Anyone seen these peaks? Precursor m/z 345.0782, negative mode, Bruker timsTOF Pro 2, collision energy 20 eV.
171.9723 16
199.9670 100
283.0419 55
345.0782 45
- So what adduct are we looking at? [M-H]-
- What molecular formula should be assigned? C15H20Cl2N2O3
- Give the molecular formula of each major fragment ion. 283.0419 C13H13Cl2N2O-; 199.9670 C8H4Cl2NO-; 171.9723 C7H4Cl2N-
- Please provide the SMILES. O=C(NCc1ccc(Cl)c(Cl)c1)N1CCCC(OCCO)C1
